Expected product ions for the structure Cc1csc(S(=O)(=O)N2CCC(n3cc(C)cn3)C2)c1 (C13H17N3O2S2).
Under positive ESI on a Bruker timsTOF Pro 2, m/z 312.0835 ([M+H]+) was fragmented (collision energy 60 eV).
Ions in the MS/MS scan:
dominant, 30-100%: 68.0501 83.0610 85.0112 97.0110 113.0059
intermediate, 5-30%: 68.9799 69.0341 160.9730
